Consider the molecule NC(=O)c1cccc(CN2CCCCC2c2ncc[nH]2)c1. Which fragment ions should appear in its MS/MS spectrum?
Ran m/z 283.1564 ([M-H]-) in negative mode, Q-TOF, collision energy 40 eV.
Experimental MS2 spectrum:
**s (> 30 %)** 265.1465 [C16H17N4-] 121.0765 [C7H9N2-] 106.0531 [C6H6N2-] 80.0385 [C4H4N2-]
**m (5–30 %)** 148.0896 [C8H10N3-] 135.0924 [C8H11N2-] 116.0505 [C8H6N-] 93.0459 [C5H5N2-]
